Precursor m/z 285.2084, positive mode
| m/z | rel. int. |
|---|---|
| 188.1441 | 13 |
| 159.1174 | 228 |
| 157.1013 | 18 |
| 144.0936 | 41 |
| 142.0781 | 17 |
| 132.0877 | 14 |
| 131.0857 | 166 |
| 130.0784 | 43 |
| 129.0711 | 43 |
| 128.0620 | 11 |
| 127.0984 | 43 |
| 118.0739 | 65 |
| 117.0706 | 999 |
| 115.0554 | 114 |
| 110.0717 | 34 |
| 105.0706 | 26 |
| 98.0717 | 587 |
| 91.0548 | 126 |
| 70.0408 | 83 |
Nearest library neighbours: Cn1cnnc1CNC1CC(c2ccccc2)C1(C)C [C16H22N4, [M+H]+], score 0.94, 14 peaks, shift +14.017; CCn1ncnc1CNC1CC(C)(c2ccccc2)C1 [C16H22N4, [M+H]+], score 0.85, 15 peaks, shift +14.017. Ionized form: [M+H]+. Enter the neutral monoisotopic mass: 284.2001. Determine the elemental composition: C17H24N4. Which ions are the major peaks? 159.1174 C12H15+, 131.0857 C10H11+, 117.0706 C9H9+, 98.0717 C4H8N3+, 91.0548 C7H7+. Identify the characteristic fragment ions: 91.0548 = benzyl/tropylium. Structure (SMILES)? CCn1cnnc1CNC1CC(c2ccccc2)C1(C)C. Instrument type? Bruker timsTOF Pro 2. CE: 40 eV. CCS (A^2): 175.3.
